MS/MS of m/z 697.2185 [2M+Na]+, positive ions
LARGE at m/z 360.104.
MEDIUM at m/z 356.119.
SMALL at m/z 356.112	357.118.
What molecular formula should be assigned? C15H14F3N5O. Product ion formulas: 360.104 C15H14F3N5NaO+. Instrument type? Bruker timsTOF Pro 2. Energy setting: 20 eV. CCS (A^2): 248.7.
